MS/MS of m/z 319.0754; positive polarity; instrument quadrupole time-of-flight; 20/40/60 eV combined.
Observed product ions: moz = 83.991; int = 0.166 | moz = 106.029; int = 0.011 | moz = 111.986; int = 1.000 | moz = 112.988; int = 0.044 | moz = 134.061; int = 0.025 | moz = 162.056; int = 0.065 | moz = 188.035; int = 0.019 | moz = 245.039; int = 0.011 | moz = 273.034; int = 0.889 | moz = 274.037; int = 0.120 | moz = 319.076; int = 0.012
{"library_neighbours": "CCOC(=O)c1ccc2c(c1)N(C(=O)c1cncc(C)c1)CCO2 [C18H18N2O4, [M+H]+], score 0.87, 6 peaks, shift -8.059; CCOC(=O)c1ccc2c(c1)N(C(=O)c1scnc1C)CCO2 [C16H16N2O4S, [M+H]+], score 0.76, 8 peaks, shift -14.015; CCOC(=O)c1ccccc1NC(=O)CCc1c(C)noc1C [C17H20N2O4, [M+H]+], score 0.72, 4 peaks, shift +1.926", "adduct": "[M+H]+", "neutral_mass": "318.0674", "candidate_formulas": "C15H14N2O4S (+2.2 ppm), C10H9F3N6O3 (-2.2 ppm), C11H18F3O3PS (+4.7 ppm), C12H18N2O4S2 (-8.4 ppm), C12H16Cl2N4O2 (+9.7 ppm); 80 CHNOPSFCl formulas within 10 ppm", "formula": "C15H14N2O4S", "smiles": "CCOC(=O)c1ccc2c(c1)N(C(=O)c1cscn1)CCO2"}
